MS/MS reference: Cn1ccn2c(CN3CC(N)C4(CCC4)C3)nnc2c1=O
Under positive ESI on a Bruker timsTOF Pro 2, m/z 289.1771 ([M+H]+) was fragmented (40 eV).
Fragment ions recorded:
81.0714:86 (C6H9+)
93.0708:41 (C7H9+)
94.0662:55 (C6H8N+)
95.0865:44 (C7H11+)
96.0825:96 (C6H10N+)
110.0974:173 (C7H12N+)
122.0972:203 (C8H12N+)
139.1238:999 (C8H15N2+)
Collision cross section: 170.0
